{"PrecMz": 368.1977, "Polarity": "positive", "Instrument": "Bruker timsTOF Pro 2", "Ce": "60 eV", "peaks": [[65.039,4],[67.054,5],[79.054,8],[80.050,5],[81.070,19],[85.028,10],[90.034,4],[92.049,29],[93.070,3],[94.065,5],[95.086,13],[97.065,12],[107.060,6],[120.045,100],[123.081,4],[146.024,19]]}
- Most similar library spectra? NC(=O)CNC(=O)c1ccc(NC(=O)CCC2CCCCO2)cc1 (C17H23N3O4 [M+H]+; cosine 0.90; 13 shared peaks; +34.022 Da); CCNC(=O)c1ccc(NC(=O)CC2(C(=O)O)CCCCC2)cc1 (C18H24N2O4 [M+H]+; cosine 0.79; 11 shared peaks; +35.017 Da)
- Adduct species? [M+H]+
- Exact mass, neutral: 367.1896
- State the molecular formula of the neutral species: C21H25N3O3
- Annotated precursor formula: C21H26N3O3+
- What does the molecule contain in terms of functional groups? amide, benzene ring, pyridine
- Structural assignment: O=C(CCC1CCCCO1)Nc1ccc(C(=O)NCc2ccncc2)cc1
